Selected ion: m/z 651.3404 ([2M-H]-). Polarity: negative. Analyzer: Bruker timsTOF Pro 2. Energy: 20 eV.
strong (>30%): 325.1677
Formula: C18H22N4O2
Fragments: 325.1677 C18H21N4O2-
